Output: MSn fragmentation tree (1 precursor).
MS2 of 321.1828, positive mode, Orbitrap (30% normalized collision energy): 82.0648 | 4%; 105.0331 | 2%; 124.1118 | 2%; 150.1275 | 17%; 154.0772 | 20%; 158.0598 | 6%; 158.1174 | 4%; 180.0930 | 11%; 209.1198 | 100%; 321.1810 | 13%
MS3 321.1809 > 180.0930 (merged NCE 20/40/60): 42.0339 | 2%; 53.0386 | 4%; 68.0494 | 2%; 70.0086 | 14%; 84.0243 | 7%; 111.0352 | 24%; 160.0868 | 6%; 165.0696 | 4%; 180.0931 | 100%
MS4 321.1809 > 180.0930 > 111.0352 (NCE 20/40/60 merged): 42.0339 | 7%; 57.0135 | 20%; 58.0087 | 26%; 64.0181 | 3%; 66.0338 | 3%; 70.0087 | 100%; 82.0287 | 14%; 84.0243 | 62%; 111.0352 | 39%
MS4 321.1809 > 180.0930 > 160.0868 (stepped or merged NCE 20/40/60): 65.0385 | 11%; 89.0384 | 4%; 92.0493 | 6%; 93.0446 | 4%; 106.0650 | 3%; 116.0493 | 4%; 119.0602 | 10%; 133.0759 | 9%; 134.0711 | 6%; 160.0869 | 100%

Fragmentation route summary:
C15H22FN6O+ -(C6H11N3O)-> C9H11FN3+ -(C4H7N)-> C5H4FN2+
C15H22FN6O+ -(C6H11N3O)-> C9H11FN3+ -(FH)-> C9H10N3+
Ionization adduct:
[M+H]+
Deduce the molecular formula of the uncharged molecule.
C15H21FN6O
Suggested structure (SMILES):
Cc1ncnc(N2CCN(Cc3nc(C(C)C)no3)CC2)c1F
